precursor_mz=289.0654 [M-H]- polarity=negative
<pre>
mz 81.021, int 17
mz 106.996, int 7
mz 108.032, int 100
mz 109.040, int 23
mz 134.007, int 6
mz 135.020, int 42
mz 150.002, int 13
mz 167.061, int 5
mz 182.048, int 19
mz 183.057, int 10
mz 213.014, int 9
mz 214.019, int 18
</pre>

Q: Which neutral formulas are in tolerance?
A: C14H14N2O3S (+0.6 ppm), C14H11F5O (-1.1 ppm), C9H21Cl2N2O2P (+3.1 ppm), C14H14F4S (-8.8 ppm), C10H16ClN4O2P (+9.4 ppm); 57 CHNOPSFCl formulas within 10 ppm
Q: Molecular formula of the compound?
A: C14H14N2O3S
Q: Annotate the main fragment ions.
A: 135.020 C6H3N2O2-, 109.040 C5H5N2O-, 108.032 C5H4N2O-
Q: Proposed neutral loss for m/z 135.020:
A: C8H10OS
Q: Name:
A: 2-(ethanesulfinyl)-N-(3-hydroxypyridin-2-yl)benzamide
Q: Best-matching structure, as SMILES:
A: CCS(=O)c1ccccc1C(=O)Nc1ncccc1O
Q: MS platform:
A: Bruker timsTOF Pro 2
Q: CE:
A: 60 eV
Q: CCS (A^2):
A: 161.3
